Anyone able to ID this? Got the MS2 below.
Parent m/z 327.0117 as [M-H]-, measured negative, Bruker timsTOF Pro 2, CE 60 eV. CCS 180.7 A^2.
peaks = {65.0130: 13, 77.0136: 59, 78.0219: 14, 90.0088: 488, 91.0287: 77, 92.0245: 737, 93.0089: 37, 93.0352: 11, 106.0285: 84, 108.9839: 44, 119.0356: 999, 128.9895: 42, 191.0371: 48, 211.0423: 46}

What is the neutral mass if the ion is [M-H]-? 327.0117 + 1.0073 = 328.0190 Da.
Mass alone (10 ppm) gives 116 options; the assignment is C12H10ClFN4O2S, error -2.2 ppm, RDBE 9.
The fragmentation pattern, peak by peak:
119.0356 C5H3N4-, loss of C7H6ClFO2S
92.0245 C4H2N3-, loss of C8H7ClFNO2S
91.0287 C5H3N2-, loss of C7H6ClFN2O2S
90.0088 C4N3-, loss of C8H9ClFNO2S
77.0136 C4HN2-, loss of C8H8ClFN2O2S
Parts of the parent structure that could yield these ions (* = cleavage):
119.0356 *Nc1nn(C)cc1C#N
92.0245 *c1nn(*)cc1C#N
90.0088 *c1nn(*)cc1C#N
77.0136 *c1cn(C)nc1*
Correct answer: O=S(=O)(Cc1ccc(Cl)c(F)c1)Nc1nn(C)cc1C#N with formula C12H10ClFN4O2S
